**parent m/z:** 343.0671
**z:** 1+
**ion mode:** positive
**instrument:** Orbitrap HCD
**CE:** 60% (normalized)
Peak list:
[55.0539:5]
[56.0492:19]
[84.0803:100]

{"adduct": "[M+H]+", "formula": "C14H19IN2", "diagnostic_ions": "84.0803 = tetrahydropyridinium (piperidine type)", "smiles": "Ic1cccc2c1CCN(C1CCCNC1)C2"}
